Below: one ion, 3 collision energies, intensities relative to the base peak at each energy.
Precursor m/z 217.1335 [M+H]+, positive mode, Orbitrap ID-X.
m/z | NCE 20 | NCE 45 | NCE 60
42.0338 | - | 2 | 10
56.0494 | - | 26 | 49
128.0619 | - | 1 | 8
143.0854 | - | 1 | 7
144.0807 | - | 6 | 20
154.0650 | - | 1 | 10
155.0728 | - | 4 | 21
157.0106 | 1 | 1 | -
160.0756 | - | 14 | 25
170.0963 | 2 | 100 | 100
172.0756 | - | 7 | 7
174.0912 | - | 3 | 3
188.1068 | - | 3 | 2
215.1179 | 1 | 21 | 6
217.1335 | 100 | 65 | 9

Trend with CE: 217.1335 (C13H17N2O+) dominant early, 170.0963 (C12H12N+) dominant late.
- Which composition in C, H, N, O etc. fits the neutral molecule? C13H16N2O
- Resolved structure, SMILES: Cc1ccc2c(c1)C1(CCNCC1)C(=O)N2
- Which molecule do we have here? 5-Methylspiro[indoline-3,4'-piperidin]-2-one
